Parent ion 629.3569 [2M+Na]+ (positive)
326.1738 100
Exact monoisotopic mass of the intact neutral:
303.1834
What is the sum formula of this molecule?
C18H25NO3
Precursor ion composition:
C36H50N2NaO6+
What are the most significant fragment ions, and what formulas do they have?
326.1738 C18H25NNaO3+
MS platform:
Bruker timsTOF Pro 2
Which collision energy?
20/40/60 eV combined
Collision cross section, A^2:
252.3
